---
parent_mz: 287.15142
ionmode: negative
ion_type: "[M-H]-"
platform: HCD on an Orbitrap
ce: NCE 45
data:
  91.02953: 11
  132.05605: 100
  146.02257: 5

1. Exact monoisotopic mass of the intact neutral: 288.1586
2. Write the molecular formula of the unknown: C15H20N4O2
3. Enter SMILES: Cc1nnc2ccc(C(=O)NC3CCOC(C)(C)C3)cn12
